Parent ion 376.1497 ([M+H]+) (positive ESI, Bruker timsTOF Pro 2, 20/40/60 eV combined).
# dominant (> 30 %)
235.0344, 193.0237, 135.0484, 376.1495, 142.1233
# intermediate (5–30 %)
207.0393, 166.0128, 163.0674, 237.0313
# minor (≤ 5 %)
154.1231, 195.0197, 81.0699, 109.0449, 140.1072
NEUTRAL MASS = 375.1417
PRECURSOR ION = C19H23FN3O2S+
FRAGMENTS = 235.0344 C11H8FN2OS+; 207.0393 C10H8FN2S+; 193.0237 C9H6FN2S+; 163.0674 C9H8FN2+; 142.1233 C8H16NO+
FORMULA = C19H22FN3O2S
NAME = 2-{[5-(4-fluorophenyl)-1H-imidazol-2-yl]sulfanyl}-1-(octahydro-2H-1,4-benzoxazin-4-yl)ethan-1-one
SMILES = O=C(CSc1ncc(-c2ccc(F)cc2)[nH]1)N1CCOC2CCCCC21
